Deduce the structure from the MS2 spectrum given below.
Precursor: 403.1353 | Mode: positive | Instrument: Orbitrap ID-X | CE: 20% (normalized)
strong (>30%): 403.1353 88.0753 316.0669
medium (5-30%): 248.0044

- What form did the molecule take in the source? [M+H]+
- Molecular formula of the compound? C17H26N2O5S2
- Please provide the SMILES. CC1(N2CCOCC2)CCN(S(=O)(=O)c2cccc(S(C)(=O)=O)c2)CC1
